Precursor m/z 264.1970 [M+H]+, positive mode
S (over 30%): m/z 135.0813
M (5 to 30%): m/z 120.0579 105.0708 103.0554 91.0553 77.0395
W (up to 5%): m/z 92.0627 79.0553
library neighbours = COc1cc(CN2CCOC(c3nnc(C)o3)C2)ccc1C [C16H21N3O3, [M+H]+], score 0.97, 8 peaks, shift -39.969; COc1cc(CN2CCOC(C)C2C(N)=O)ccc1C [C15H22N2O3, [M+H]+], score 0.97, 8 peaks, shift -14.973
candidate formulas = C13H26FNO3 (+0.2 ppm), C9H25N7S (+1.9 ppm), C16H25NO2 (+4.5 ppm), C11H23F2N5 (-9.2 ppm); 6 CHNOPSFCl formulas within 10 ppm
formula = C16H25NO2
fragments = 135.0813 C9H11O+, 120.0579 C8H8O+, 105.0708 C8H9+
smiles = C1CN(Cc2ccc(C)c(OC)c2)CCC1(O)CC
instrument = Bruker timsTOF Pro 2
collision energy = 40 eV
ccs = 167.4
